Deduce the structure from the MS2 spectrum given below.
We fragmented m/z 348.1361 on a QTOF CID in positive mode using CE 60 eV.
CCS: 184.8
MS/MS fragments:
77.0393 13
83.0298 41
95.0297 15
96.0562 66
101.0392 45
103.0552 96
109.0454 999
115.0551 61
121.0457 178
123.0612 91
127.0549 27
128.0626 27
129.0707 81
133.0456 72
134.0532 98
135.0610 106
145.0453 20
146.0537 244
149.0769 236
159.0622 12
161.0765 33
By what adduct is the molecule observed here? [M+H]+
What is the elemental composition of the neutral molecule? C17H18FN3O4
Identify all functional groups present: carboxylic acid, amide, benzene ring, pyrazole, aryl fluoride
Inferred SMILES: O=C(O)Cn1ccc(NC(=O)C2(c3cccc(F)c3)CCOCC2)n1
What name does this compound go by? 2-{3-[4-(3-fluorophenyl)oxane-4-amido]-1H-pyrazol-1-yl}acetic acid
